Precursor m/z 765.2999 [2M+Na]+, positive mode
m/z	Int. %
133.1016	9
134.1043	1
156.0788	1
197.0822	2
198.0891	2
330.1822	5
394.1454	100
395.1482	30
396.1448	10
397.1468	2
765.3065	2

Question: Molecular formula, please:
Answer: C21H25NO3S
Question: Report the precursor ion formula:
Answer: C42H50N2NaO6S2+
Question: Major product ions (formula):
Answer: 394.1454 C21H25NNaO3S+, 133.1016 C10H13+
Question: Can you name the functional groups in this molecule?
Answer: amide, sulfone, benzene ring
Question: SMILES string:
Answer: CC(C)c1ccc(CS(=O)(=O)CC(=O)N2CCc3ccccc3C2)cc1
Question: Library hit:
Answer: 2-{[4-(propan-2-yl)phenyl]methanesulfonyl}-1-(1,2,3,4-tetrahydroisoquinolin-2-yl)ethan-1-one
Question: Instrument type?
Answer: Bruker timsTOF Pro 2
Question: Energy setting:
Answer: 20/40/60 eV combined
Question: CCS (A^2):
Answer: 280.6
